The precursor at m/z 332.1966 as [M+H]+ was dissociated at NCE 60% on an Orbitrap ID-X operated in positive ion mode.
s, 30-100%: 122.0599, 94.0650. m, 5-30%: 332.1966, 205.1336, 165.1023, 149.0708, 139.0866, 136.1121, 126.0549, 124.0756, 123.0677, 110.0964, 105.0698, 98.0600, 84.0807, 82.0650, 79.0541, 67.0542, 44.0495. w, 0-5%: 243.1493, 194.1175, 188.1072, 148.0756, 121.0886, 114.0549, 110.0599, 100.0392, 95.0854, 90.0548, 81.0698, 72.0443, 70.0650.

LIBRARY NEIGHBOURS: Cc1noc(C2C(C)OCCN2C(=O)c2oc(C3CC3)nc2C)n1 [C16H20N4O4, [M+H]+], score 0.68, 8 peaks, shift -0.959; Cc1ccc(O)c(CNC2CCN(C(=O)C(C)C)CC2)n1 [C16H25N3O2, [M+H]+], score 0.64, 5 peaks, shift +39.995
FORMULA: C18H25N3O3
PRECURSOR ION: C18H26N3O3+
FRAGMENTS: 122.0599 C7H8NO+; 105.0698 C8H9+; 94.0650 C6H8N+
SMILES: CN1CC2(CC3CCC(C2)N3Cc2ccn(C)c(=O)c2)OCC1=O
